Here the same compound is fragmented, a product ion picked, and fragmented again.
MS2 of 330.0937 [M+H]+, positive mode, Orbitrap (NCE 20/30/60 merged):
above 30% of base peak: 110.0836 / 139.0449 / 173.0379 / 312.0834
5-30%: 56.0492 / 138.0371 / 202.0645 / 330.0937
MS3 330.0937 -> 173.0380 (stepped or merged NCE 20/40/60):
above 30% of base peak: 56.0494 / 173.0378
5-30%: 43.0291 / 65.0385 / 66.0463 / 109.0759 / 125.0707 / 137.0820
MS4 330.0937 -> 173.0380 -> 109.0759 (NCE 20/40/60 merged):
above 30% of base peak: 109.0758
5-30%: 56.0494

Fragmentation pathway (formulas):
C13H20N3O3S2+ -(C7H11NOS)-> C6H9N2O2S+ -(O2S)-> C6H9N2+
Q: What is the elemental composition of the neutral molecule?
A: C13H19N3O3S2
Q: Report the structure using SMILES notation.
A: Cc1nn(C)c(C)c1S(=O)(=O)NCC(C)(O)c1cccs1
